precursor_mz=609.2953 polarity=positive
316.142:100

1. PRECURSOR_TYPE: [2M+Na]+
2. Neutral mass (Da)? 293.1528
3. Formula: C18H19N3O
4. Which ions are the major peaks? 316.142 C18H19N3NaO+
5. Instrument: Bruker timsTOF Pro 2
6. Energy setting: 40 eV
7. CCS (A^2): 249.7
